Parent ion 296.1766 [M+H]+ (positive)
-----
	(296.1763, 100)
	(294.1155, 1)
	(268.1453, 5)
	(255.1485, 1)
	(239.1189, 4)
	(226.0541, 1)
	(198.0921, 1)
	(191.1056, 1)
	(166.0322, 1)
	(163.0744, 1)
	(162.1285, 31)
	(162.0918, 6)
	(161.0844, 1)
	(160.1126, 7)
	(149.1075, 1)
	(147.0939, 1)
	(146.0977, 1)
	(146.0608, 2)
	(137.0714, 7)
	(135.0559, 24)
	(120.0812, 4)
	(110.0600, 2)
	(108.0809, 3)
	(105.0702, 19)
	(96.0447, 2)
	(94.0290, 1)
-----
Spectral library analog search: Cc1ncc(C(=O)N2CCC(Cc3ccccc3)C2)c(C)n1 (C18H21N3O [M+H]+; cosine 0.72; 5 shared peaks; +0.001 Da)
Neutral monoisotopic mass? 295.1685
Candidate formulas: C15H22FN3O2 (-1.0 ppm), C18H21N3O (+2.9 ppm), C8H19F2N9O (+4.3 ppm), C11H18FN9 (+8.1 ppm), C15H25N3OS (-8.5 ppm); 14 CHNOPSFCl formulas within 10 ppm
What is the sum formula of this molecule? C18H21N3O
Which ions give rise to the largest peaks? 162.1285 C11H16N+; 135.0559 C7H7N2O+; 105.0702 C8H9+
Candidate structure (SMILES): Cc1cccc(CN(C(=O)c2cnc(C)nc2C)C2CC2)c1
Assigned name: N-cyclopropyl-2,4-dimethyl-N-[(3-methylphenyl)methyl]pyrimidine-5-carboxamide
Instrument: Bruker timsTOF Pro 2
Energy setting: 20 eV
CCS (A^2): 172.2
